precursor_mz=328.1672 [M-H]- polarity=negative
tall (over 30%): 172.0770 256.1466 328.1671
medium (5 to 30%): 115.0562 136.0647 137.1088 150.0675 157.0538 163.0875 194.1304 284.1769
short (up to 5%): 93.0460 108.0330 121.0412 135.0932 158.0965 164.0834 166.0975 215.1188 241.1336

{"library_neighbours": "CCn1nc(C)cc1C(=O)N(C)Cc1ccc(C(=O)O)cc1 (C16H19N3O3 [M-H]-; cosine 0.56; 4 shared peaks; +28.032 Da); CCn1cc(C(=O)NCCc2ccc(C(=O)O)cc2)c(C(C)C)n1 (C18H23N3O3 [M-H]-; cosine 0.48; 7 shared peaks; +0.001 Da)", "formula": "C18H23N3O3", "fragments": "284.1769 C17H22N3O-; 256.1466 C15H18N3O-; 194.1304 C10H16N3O-; 157.0538 C10H7NO-; 137.1088 C8H13N2-", "neutral_losses": "CO2 (carbon dioxide) to 284.1769", "groups": "carboxylic acid, amide, benzene ring, pyrazole", "smiles": "CCn1cc(C(=O)N(C)Cc2ccc(C(=O)O)cc2)c(C(C)C)n1", "instrument": "Bruker timsTOF Pro 2", "collision_energy": "20/40/60 eV combined", "ccs": "191.4"}
